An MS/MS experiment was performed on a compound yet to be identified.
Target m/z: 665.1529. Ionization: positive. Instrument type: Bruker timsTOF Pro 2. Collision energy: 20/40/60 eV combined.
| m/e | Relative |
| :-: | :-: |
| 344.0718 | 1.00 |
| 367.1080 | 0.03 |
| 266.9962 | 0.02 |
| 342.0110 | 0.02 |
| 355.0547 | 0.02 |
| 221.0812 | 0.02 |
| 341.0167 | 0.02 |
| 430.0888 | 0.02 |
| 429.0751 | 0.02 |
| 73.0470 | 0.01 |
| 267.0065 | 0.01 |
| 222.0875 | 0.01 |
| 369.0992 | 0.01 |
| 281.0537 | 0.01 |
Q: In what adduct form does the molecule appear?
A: [2M+Na]+
Q: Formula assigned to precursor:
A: C32H26F4N2NaO8+
Q: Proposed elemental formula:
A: C16H13F2NO4
Q: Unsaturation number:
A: 10
Q: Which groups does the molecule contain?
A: amide; benzene ring; aryl fluoride
Q: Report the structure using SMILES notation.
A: O=C(COc1ccc(F)cc1F)NCc1ccc2c(c1)OCO2
